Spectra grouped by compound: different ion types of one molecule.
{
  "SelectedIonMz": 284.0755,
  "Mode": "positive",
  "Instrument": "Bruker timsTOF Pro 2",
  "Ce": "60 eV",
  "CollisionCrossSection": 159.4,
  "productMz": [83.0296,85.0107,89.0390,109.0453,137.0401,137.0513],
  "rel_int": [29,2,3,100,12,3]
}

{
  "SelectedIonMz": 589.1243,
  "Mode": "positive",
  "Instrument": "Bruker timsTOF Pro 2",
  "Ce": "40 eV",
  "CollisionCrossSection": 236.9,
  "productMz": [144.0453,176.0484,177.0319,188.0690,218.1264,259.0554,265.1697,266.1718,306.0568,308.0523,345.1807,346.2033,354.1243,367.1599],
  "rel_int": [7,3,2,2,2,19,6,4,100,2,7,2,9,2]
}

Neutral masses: 283.0682 from 284.0755 as [M+H]+; 283.0675 from 589.1243 as [2M+Na]+.
Predicted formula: C13H14FNO3S
Fragment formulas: from the [M+H]+ precursor, 137.0401 C8H6FO+; 109.0453 C7H6F+; 89.0390 C7H5+
Putative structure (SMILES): C(=O)(O)C1(NC(=O)c2ccc(C)c(F)c2)CCSC1
Identify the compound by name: 3-(3-fluoro-4-methylbenzamido)thiolane-3-carboxylic acid
